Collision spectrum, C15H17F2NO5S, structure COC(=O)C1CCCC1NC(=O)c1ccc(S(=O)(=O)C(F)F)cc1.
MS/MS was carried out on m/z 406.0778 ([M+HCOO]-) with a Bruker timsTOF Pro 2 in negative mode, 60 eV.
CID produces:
114.968:999 = CHF2O2S-
114.971:211
119.036:156
139.994:863 = C6H4O2S-
140.002:148
CCS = 184.6
